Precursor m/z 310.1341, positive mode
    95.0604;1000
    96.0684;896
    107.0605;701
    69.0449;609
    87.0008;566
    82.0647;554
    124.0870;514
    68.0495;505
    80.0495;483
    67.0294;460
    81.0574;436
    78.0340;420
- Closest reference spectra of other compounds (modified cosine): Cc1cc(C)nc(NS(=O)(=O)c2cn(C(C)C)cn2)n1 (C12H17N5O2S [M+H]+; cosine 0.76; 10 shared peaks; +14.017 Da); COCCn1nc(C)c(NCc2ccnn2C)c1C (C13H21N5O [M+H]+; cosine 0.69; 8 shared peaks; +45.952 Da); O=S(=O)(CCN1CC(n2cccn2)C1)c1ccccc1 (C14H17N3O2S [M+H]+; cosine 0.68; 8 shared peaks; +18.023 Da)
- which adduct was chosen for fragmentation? [M+H]+
- Formula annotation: C13H19N5O2S
- The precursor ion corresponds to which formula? C13H20N5O2S+
- From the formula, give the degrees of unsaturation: 7
- Identify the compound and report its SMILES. c1(S(=O)(=O)Nc2nc(C)cc(C)n2)cn(CC(C)C)cn1
- Instrument: Bruker timsTOF Pro 2
- Energy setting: 60 eV
- Collision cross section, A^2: 172.7
